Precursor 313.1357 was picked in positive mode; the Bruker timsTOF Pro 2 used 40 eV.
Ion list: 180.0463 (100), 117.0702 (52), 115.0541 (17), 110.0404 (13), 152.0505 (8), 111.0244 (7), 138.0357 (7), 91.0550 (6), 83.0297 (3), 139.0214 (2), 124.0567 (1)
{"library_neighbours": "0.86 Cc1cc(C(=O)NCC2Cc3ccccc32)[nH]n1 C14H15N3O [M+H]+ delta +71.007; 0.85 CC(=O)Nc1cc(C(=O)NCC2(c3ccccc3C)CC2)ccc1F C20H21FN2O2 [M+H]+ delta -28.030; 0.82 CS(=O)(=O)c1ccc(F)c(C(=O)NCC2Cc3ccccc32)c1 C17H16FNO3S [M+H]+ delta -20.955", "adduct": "[M+H-H2O]+", "formula": "C18H19FN2O3", "fragments": "180.0463 C9H7FNO2+, 152.0505 C8H7FNO+, 117.0702 C9H9+, 115.0541 C9H7+, 110.0404 C6H5FN+", "smiles": "CC(=O)Nc1ccc(F)c(C(=O)NCC(O)Cc2ccccc2)c1"}
